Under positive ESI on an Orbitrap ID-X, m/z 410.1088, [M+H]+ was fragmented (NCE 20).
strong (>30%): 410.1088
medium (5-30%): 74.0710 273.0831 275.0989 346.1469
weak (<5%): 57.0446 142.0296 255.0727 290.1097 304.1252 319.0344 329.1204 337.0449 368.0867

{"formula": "C17H17F2N5O3S", "fragments": "346.1469 C17H18F2N5O+, 337.0449 C15H11F2N2O3S+, 275.0989 C15H13F2N2O+, 273.0831 C15H11F2N2O+, 74.0710 C2H8N3+", "neutral_losses": "O2S (sulfur dioxide) to 346.1469", "class": "Benzenoids > Benzene and substituted derivatives > Anilides", "name": "Verubecestat", "smiles": "Fc1ccc(C(=O)Nc2ccc(F)c(C3(C)CS(=O)(=O)N(C)C(N)=N3)c2)nc1"}
